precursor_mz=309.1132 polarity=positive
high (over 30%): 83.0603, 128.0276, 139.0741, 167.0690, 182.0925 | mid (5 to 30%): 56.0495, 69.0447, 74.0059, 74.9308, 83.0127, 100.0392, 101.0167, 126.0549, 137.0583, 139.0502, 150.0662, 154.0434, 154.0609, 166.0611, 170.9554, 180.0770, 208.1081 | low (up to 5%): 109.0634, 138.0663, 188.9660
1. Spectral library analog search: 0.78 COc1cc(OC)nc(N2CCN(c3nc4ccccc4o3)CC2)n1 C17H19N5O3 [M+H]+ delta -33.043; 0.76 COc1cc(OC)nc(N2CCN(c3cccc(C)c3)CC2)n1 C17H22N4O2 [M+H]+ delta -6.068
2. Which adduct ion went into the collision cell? [M+H]+
3. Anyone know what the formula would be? C12H16N6O2S
4. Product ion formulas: 182.0925 C8H12N3O2+, 167.0690 C7H9N3O2+, 166.0611 C7H8N3O2+, 139.0741 C6H9N3O+, 139.0502 C6H7N2O2+, 137.0583 C6H7N3O+, 128.0276 C4H6N3S+, 83.0603 C4H7N2+
5. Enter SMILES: COc1cc(OC)nc(N2CCN(c3cnsn3)CC2)n1
6. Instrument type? Orbitrap ID-X
7. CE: NCE 60%
